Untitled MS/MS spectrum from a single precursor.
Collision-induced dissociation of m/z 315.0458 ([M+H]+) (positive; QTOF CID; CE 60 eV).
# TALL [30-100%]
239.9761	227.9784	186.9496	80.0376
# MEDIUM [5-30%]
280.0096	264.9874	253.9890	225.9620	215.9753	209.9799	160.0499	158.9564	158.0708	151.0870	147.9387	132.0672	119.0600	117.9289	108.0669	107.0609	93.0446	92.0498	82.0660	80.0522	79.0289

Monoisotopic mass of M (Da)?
314.0378
Determine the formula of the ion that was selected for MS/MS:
C11H16BrN4O2+
Which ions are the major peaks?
239.9761 C8H7BrN3O+; 227.9784 C7H7BrN3O+; 186.9496 C5H4BrN2O+; 92.0498 C6H6N+; 80.0376 C4H4N2+
State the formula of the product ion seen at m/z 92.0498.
C6H6N+
Q: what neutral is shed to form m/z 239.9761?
C3H9NO
State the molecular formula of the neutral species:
C11H15BrN4O2
RDBE:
6
What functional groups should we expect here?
amide; methoxy; aniline nitrogen; pyrrolidine; pyrimidine; aryl bromide
Any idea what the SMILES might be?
NC(=O)C1CN(c2ncc(Br)c(OC)n2)CC1C
